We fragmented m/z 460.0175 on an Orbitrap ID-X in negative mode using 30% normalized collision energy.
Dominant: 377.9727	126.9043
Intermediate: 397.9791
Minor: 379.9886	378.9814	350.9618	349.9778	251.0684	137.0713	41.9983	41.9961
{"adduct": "[M-H]-", "formula": "C16H17FIN3O4", "class": "Pyridines and derivatives / Pyridinecarboxylic acids and derivatives", "smiles": "Cc1cc(C(=O)NOCCO)c(Nc2ccc(I)cc2F)n(C)c1=O"}
